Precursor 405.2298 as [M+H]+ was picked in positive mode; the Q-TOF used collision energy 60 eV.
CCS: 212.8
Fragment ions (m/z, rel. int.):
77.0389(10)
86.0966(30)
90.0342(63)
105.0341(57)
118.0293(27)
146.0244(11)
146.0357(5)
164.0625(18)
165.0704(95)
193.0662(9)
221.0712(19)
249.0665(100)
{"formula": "C24H28N4O2", "smiles": "CC(C)(CNC(=O)c1ccc(-c2nnc(-c3ccccc3)o2)cc1)N1CCCCC1"}
